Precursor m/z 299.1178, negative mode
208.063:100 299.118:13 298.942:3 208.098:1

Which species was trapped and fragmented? [M-H]-
Which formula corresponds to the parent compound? C20H16N2O
Deduce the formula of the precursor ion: C20H15N2O-
Functional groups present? phenol; benzene ring; imidazole
Molecular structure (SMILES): Oc1ccc(-c2nc3ccccc3n2Cc2ccccc2)cc1
Instrument: Orbitrap ID-X
CE: NCE 30
